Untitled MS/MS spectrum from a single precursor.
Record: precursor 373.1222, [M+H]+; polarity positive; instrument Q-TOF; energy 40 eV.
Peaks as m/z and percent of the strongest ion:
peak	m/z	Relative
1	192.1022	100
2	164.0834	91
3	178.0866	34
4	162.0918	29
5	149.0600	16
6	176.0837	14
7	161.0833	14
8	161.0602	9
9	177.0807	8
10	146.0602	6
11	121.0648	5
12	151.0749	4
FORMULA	C19H20N2O4S
SMILES	COc1cc2c(cc1OC)CN(S(=O)(=O)c1cc(C#N)ccc1C)CC2
